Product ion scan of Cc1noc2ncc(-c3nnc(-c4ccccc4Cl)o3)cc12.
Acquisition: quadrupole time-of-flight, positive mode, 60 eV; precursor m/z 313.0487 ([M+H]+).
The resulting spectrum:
75.024 : 118 = C6H3+
91.029 : 26 = C5H3N2+
111.000 : 1000 = C6H4Cl+
133.040 : 41 = C7H5N2O+
138.995 : 407
139.007 : 64
CCS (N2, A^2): 169.2
